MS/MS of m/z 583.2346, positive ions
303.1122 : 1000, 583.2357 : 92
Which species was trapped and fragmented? [2M+Na]+. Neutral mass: 280.1223. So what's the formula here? C14H17FN2O3. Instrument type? Bruker timsTOF Pro 2. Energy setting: 20 eV. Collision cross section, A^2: 239.2.
